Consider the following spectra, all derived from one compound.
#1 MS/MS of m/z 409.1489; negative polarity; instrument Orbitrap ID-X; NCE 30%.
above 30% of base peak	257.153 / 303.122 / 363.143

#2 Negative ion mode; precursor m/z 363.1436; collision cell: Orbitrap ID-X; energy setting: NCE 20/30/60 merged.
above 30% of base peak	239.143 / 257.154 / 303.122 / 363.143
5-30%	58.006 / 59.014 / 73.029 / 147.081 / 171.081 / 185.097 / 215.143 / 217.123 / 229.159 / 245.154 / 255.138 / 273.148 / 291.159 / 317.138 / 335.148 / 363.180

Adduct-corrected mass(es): 364.1507 from 409.1489 as [M+HCOO]-; 364.1509 from 363.1436 as [M-H]-.
formula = C19H24O7
fragments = from the [M+HCOO]- precursor, 363.143 C19H23O7-; 303.122 C17H19O5-; 257.153 C17H21O2-
class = Prenol lipids / Diterpenoids
name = Gibberellin A79
smiles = C=C1CC23CC1CCC2C12OC(=O)C(C)(C(O)C(O)C1O)C2C3C(=O)O
